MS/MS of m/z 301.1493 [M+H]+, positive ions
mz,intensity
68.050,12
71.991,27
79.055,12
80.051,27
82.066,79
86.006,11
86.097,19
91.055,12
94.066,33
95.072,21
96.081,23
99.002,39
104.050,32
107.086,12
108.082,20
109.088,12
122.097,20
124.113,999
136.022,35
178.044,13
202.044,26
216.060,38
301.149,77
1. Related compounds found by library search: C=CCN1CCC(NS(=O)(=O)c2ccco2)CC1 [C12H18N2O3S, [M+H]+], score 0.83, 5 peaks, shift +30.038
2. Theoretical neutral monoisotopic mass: 300.1409
3. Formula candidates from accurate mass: C10H22F2N4O2S (-3.8 ppm), C16H20N4S (+3.9 ppm), C15H22ClFN2O (+5.2 ppm); 29 CHNOPSFCl formulas within 10 ppm
4. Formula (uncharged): C16H20N4S
5. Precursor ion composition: C16H21N4S+
6. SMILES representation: CC1CC(Nc2nc(-c3ccccc3)ns2)CN1C1CC1
7. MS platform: Bruker timsTOF Pro 2
8. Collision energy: stepped 20/40/60 eV
9. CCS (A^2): 173.5
